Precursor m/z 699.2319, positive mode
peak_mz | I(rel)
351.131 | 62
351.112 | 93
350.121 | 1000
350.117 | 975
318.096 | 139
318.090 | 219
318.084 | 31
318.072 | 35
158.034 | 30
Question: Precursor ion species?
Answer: [2M+H]+
Question: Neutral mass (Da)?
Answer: 349.1126
Question: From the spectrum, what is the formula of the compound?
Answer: C18H17F2NO4
Question: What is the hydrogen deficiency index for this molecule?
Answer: 10
Question: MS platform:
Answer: Bruker timsTOF Pro 2
Question: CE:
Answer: 20 eV
Question: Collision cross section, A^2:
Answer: 253.2
